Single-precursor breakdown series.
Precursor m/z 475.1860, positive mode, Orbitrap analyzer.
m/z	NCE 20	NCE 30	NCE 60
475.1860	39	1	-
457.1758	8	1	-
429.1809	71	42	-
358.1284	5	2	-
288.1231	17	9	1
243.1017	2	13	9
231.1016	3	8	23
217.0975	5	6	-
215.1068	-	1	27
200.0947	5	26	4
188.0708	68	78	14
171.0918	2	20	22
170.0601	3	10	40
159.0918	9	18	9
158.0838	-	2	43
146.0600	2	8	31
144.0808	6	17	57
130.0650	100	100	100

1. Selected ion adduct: [M+H]+
2. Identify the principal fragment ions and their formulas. 429.1809 C26H25N2O4+; 288.1231 C16H18NO4+; 243.1017 C15H15O3+; 231.1016 C14H15O3+; 215.1068 C14H15O2+; 200.0947 C12H12N2O+; 188.0708 C11H10NO2+; 171.0918 C11H11N2+
3. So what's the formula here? C27H26N2O6
4. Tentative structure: Cc1c(OCC(=O)NC(Cc2c[nH]c3ccccc23)C(=O)O)ccc2c3c(c(=O)oc12)CCCC3
5. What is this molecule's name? EiM07-17243
